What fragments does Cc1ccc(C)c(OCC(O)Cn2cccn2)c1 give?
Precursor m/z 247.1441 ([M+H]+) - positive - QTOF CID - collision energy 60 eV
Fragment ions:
69.046:31 = C3H5N2+
77.039:68 = C6H5+
79.055:26 = C6H7+
80.050:7 = C5H6N+
81.045:100 = C4H5N2+
91.055:24 = C7H7+
95.061:9 = C5H7N2+
103.055:30 = C8H7+
105.070:19 = C8H9+
107.050:9 = C7H7O+
107.061:17 = C6H7N2+
115.055:17 = C9H7+
117.070:13 = C9H9+
125.071:16 = C6H9N2O+
128.063:7 = C10H8+
131.050:16 = C9H7O+
145.065:6 = C10H9O+
